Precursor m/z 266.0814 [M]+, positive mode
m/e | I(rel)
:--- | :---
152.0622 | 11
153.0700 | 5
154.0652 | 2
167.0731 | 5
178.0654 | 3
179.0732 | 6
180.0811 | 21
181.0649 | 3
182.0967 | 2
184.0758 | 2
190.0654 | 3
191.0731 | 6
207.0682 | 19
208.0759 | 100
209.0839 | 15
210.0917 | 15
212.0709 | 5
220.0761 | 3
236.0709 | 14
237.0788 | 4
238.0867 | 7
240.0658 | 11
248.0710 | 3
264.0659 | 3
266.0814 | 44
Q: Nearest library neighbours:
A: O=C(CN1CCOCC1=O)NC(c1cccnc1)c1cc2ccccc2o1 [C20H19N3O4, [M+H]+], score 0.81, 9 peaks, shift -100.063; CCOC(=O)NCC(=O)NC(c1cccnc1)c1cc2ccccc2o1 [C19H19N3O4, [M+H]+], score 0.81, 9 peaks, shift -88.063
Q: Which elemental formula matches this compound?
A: C16H12NO3+
Q: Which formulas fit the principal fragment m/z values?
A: 240.0658 C14H10NO3+, 238.0867 C15H12NO2+, 236.0709 C15H10NO2+, 210.0917 C14H12NO+, 209.0839 C14H11NO+, 208.0759 C14H10NO+, 207.0682 C14H9NO+, 180.0811 C13H10N+
Q: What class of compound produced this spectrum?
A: Organoheterocyclic compounds > Quinolines and derivatives
Q: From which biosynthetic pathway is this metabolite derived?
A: Alkaloids / Tyrosine alkaloids / Protoberberine alkaloids
Q: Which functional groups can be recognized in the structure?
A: phenol; benzene ring; pyridine
Q: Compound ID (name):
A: Ungeremine
Q: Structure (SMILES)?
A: Oc1cc2c3c(c1)c1cc4c(cc1c[n+]3CC2)OCO4
Q: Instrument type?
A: Orbitrap ID-X
Q: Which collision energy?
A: NCE 75%
